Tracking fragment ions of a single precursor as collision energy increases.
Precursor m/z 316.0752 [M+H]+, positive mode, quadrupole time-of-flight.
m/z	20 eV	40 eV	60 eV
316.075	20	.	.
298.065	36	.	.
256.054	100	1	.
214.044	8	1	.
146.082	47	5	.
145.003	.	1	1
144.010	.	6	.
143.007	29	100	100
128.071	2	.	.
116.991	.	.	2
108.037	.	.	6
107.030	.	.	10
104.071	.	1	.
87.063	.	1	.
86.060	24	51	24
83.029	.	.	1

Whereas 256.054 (C12H12ClFNO2+) is the most intense fragment under gentle conditions, 143.007 (C7H5ClF+) prevails under harsh ones.
Neutral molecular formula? C14H15ClFNO4. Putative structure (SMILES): O=C(O)CC1COCCN1C(=O)Cc1c(F)cccc1Cl.
